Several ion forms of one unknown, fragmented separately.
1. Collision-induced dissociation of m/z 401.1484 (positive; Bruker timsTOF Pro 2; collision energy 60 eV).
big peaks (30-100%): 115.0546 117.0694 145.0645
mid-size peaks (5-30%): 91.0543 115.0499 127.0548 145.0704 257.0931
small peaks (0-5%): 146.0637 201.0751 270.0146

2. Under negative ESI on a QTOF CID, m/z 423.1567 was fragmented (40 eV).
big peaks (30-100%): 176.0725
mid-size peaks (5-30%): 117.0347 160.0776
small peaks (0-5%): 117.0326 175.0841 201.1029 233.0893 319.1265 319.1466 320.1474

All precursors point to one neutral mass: 378.1592 from 401.1484 as [M+Na]+; 378.1585 from 423.1567 as [M+HCOO]-.
Q: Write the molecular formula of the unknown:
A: C22H22N2O4
Q: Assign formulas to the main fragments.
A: from the [M+Na]+ precursor, 145.0645 C10H9O+, 127.0548 C10H7+, 117.0694 C9H9+, 115.0546 C9H7+, 91.0543 C7H7+
Q: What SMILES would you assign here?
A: CC(NC(=O)COc1cccc(N2CCCC2=O)c1)c1cc2ccccc2o1
